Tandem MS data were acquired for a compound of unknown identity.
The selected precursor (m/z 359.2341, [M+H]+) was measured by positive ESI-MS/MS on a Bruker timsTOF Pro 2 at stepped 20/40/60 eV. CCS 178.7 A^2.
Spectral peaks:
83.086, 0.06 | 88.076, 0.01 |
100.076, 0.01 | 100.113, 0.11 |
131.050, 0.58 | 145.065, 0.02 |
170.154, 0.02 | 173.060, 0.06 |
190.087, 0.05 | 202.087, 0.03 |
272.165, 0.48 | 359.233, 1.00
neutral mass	358.2256
precursor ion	C21H31N2O3+
neutral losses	C4H9NO (morpholine) to 272.165
formula	C21H30N2O3
rdbe	8
groups	amide; tertiary amine; benzene ring; morpholine; furan
smiles	CC(C)CC(CNC(=O)CCc1cc2ccccc2o1)N1CCOCC1
